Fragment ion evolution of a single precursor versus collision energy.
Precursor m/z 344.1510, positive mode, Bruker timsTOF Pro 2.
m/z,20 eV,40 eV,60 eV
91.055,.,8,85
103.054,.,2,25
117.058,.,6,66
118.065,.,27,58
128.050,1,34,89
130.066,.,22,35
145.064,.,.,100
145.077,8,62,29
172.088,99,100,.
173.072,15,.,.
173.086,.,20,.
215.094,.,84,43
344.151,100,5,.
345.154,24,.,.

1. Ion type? [M+H]+
2. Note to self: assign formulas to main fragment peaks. 215.094 C11H11N4O+; 173.072 C10H9N2O+; 172.088 C10H10N3+; 145.077 C9H9N2+; 130.066 C9H8N+; 128.050 C9H6N+; 118.065 C8H8N+; 117.058 C8H7N+
3. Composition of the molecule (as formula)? C20H17N5O
4. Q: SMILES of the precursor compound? CC(NC(=O)c1ccc2ccccc2n1)c1ccc(-n2cncn2)cc1
